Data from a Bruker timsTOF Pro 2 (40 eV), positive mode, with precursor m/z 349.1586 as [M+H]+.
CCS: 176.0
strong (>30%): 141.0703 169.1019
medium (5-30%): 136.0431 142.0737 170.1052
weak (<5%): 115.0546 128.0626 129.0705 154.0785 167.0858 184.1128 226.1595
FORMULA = C18H24N2O3S
GROUPS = amide; sulfonamide; benzene ring
SMILES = CC(Cc1ccc2ccccc2c1)NC(=O)C(C)(C)NS(C)(=O)=O
